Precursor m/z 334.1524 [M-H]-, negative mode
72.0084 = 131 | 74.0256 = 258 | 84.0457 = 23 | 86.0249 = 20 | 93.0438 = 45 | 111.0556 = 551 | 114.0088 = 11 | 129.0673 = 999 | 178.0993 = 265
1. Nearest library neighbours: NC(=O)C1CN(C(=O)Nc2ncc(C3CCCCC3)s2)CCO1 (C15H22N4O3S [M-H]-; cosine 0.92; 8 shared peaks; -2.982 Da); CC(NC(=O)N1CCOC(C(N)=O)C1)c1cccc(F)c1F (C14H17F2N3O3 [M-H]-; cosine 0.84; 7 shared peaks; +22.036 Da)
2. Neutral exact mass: 335.1594
3. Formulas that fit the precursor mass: C15H21N5O4 (+1.0 ppm), C10H24F3N5O2S (-1.8 ppm), C18H20F3N3 (-3.7 ppm), C12H25N5O4S (-9.1 ppm), C10H19F2N9O2 (-9.8 ppm); 31 CHNOPSFCl formulas within 10 ppm
4. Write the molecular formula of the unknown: C15H21N5O4
5. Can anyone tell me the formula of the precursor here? C15H20N5O4-
6. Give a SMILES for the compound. NC(=O)C1CN(C(=O)Nc2ccc(N3CCOCC3)nc2)CCO1
7. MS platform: Bruker timsTOF Pro 2
8. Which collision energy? 40 eV
9. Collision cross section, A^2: 186.3
